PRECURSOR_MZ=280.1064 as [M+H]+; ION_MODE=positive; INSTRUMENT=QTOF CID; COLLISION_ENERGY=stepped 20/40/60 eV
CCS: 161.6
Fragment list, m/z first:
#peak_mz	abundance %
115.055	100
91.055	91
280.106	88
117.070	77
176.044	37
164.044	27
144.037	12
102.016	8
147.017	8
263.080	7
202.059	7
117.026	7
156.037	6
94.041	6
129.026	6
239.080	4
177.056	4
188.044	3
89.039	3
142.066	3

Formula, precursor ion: C14H13F3N3+. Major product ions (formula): 263.080 C14H10F3N2+; 176.044 C6H5F3N3+; 164.044 C5H5F3N3+; 147.017 C5H2F3N2+; 144.037 C5H4F2N3+; 117.070 C9H9+; 115.055 C9H7+; 91.055 C7H7+. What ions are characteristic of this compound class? 91.055 = benzyl/tropylium. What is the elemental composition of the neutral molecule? C14H12F3N3. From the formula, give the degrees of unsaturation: 9. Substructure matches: aniline nitrogen; benzene ring; pyrimidine; trifluoromethyl. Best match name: N-(2-phenylcyclopropyl)-4-(trifluoromethyl)pyrimidin-2-amine. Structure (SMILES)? FC(F)(F)c1ccnc(NC2CC2c2ccccc2)n1.
